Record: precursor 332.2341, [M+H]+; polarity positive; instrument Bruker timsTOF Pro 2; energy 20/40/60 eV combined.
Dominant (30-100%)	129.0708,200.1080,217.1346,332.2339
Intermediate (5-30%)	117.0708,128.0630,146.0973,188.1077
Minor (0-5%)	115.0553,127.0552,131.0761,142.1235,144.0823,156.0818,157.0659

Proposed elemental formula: C19H29N3O2. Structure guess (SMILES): CC1CN(CCNC(=O)Cc2cccc3c2CCNC3)C(C)CO1.
